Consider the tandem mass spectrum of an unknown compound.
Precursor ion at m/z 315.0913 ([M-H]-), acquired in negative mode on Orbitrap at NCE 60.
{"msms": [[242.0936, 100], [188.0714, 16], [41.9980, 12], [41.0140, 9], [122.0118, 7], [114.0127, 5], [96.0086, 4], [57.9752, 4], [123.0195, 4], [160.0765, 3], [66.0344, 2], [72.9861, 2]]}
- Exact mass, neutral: 316.0994
- What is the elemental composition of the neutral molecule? C15H16N4O2S
- Count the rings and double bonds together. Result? 10
- Which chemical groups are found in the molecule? amide, lactam, benzene ring
- What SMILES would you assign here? O=C1CC(C(=O)Nc2nnc(C)s2)CN1Cc1ccccc1
- Which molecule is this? 1-benzyl-N-(5-methyl-1,3,4-thiadiazol-2-yl)-5-oxo-3-pyrrolidinecarboxamide
